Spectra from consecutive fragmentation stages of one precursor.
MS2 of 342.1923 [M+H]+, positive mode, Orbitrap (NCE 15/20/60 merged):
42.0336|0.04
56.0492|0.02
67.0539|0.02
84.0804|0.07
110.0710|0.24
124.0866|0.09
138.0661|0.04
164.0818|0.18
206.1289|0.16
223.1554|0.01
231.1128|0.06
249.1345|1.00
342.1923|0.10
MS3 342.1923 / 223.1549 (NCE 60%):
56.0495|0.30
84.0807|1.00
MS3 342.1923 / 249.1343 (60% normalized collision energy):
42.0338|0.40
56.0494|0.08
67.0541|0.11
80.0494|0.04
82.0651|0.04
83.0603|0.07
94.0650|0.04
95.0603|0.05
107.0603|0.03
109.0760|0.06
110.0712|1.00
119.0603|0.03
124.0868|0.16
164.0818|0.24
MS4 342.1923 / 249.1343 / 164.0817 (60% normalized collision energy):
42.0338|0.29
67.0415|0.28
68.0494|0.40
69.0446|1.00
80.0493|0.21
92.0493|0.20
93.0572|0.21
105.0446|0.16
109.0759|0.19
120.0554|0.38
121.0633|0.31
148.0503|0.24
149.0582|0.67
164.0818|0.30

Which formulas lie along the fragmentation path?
C18H24N5O2+, minus C7H5NO gives C11H19N4O+
C18H24N5O2+, minus C6H7N gives C12H17N4O2+, minus C4H7NO gives C8H10N3O+
formula	C18H23N5O2
smiles	CN(C(=O)C1CCCN(C(=O)Nc2ccccc2)C1)c1cnn(C)c1
name	N3-methyl-N3-(1-methyl-1H-pyrazol-4-yl)-N1-phenylpiperidine-1,3-dicarboxamide
